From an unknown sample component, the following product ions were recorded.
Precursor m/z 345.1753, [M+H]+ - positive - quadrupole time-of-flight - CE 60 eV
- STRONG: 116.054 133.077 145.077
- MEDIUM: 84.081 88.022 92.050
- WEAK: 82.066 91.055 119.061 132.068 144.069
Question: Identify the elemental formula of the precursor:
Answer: C18H25N4OS+
Question: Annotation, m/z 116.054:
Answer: C5H10NS+
Question: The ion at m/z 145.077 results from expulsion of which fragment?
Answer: C9H16N2OS
Question: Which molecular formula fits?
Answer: C18H24N4OS
Question: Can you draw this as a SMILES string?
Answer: Cc1ccc2ncc(CN3CCCC3C(=O)N3CCSCC3)n2c1
